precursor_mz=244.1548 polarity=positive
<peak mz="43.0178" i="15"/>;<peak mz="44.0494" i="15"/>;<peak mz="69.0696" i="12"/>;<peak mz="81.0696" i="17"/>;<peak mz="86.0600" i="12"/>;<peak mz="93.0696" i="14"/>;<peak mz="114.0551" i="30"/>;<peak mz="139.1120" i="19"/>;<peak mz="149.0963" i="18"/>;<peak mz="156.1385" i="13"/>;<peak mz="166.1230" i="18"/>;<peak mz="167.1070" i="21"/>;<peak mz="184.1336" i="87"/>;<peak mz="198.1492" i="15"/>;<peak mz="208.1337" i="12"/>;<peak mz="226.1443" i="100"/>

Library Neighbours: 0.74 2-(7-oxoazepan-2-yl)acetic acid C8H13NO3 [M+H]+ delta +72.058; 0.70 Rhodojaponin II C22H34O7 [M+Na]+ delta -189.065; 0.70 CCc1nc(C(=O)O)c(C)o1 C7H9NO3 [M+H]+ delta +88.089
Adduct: [M+H]+
Formula: C12H21NO4
Precursor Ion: C12H22NO4+
Fragments: 226.1443 C12H20NO3+, 184.1336 C10H18NO2+, 114.0551 C5H8NO2+
Class: Fatty Acyls / Fatty acids and conjugates
Smiles: CC(=O)NC(C)C(=O)CCCCC(C)C(=O)O
Instrument: Orbitrap ID-X
Collision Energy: stepped or merged NCE 15/20/60
